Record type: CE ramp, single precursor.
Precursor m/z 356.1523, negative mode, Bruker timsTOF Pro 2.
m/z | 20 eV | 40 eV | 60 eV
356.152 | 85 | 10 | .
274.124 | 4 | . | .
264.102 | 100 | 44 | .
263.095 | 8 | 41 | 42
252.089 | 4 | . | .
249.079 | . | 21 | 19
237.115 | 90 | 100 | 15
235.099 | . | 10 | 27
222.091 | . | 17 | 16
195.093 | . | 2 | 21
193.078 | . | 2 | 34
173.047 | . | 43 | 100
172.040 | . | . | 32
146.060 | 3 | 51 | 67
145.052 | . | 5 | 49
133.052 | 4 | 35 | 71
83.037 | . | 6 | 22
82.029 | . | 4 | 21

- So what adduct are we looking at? [M-H]-
- Main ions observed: 264.102 C15H12N4O-, 263.095 C15H11N4O-, 249.079 C14H9N4O-, 237.115 C14H13N4-, 235.099 C14H11N4-, 195.093 C13H11N2-, 193.078 C13H9N2-, 146.060 C9H8NO-
- what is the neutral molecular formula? C21H19N5O
- Compound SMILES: C(=O)(Nc1ccccc1)C1=C(C)Nc2ncnn2C1C=Cc1ccccc1
